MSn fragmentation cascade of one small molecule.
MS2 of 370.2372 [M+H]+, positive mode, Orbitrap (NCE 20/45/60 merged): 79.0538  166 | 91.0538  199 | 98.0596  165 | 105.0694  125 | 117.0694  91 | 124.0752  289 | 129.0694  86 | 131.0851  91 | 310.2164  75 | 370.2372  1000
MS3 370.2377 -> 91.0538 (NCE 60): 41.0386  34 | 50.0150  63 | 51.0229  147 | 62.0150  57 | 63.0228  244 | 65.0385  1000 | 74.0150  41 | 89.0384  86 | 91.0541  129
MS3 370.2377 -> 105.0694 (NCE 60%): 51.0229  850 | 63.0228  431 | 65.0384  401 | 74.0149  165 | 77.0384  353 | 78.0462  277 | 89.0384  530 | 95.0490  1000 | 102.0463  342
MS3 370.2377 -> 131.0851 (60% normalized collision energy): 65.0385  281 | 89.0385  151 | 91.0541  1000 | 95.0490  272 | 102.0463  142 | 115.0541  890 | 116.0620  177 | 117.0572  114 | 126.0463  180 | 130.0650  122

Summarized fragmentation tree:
C23H32NO3+ -(C16H25NO3)-> C7H7+
C23H32NO3+ -(C15H23NO3)-> C8H9+
C23H32NO3+ -(C13H21NO3)-> C10H11+
Determine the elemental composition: C23H31NO3
Which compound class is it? Steroid esters
Report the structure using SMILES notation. C#CC1(OC(C)=O)CCC2C3CCC4=CC(=NO)CCC4C3CCC21CC
Annotated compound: Norgestimate
